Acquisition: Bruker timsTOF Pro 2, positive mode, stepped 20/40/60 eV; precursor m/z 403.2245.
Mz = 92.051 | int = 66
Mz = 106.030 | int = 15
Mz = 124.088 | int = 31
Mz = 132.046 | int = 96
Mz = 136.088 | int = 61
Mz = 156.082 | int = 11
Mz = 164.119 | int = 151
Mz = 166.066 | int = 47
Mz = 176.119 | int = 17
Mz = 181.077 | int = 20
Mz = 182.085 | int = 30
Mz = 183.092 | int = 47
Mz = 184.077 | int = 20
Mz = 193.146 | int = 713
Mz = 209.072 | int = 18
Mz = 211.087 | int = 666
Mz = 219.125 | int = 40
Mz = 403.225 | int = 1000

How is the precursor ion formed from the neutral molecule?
[M+H]+
Formula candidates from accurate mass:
C15H28ClFN10 (+0.3 ppm), C23H26N6O (+1.0 ppm), C17H36F2N2O2S2 (-3.5 ppm), C27H30O3 (-5.6 ppm), C15H33ClF2N6S (+7.0 ppm); 77 CHNOPSFCl formulas within 10 ppm
Formula:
C23H26N6O
Compound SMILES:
O=C(c1ccccc1NCc1cccnc1)N1CCCC(c2nnc3n2CCC3)C1
